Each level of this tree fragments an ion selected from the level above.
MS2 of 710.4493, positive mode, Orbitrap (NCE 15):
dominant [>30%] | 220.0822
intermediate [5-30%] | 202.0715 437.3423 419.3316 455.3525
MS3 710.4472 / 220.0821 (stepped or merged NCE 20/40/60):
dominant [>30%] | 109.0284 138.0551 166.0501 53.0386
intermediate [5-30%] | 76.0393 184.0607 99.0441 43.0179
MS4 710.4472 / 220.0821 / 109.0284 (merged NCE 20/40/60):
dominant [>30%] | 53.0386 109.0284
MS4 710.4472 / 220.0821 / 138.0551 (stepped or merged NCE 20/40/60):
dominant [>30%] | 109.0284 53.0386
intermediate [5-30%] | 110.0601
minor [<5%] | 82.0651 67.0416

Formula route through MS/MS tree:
C38H64NO11+, minus C30H50O5 gives C8H14NO6+, minus C2H9NO4 gives C6H5O2+
C38H64NO11+, minus C30H50O5 gives C8H14NO6+, minus CH6O4 gives C7H8NO2+
1. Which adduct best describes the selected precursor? [M+H]+
2. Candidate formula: C38H63NO11
3. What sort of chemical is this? Triterpenoids
4. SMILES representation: CC(O)(CC(=O)NCC(=O)O)CC(=O)OC1C(O)CC2(C)C3=C(CCC2C1(C)C)C1(C)CCC(C(CO)CCC(O)C(C)(C)O)C1(C)C(O)C3
5. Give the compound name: Fasciculic acid C
